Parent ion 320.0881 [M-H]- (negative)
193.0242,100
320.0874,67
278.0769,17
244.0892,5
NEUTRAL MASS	321.0947
FORMULA	C15H16FN3O2S
PRECURSOR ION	C15H15FN3O2S-
FRAGMENTS	278.0769 C13H13FN3OS-; 193.0242 C9H6FN2S-
SMILES	CC(=O)NC(C)(C)C(=O)Nc1nc(-c2ccc(F)cc2)cs1
INSTRUMENT	Bruker timsTOF Pro 2
COLLISION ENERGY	20 eV
CCS	179.3
